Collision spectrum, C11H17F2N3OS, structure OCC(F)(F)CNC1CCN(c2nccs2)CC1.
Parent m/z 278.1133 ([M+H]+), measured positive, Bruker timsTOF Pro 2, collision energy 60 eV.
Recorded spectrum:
Strong (30-100%) at m/z 113.0177.
Medium (5-30%) at m/z 86.0064,139.0335,112.0228,111.0020,99.0144.
Weak (0-5%) at m/z 125.0175,95.0610.
Collision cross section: 158.1
